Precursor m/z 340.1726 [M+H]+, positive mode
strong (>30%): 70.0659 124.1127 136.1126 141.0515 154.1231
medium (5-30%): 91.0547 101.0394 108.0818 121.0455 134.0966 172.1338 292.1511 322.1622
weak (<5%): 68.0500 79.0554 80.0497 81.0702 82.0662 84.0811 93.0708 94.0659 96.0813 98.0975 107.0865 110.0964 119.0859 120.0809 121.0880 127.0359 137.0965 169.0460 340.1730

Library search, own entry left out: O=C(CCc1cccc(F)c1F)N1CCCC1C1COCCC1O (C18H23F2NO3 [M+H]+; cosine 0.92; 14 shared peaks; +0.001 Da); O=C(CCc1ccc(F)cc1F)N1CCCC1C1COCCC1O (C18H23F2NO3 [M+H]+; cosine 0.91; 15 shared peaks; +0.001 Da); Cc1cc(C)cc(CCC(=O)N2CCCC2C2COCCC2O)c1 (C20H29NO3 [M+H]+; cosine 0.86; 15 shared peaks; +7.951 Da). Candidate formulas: C18H23F2NO3 (+2.1 ppm), C11H26FN7S2 (-6.5 ppm), C13H22ClN9 (-9.9 ppm); 34 CHNOPSFCl formulas within 10 ppm. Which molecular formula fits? C18H23F2NO3. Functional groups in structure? amide, alcohol, benzene ring, pyrrolidine, aryl fluoride. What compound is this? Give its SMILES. O=C(CCc1cc(F)ccc1F)N1CCCC1C1COCCC1O. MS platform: Bruker timsTOF Pro 2. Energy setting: 40 eV. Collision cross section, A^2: 170.1.
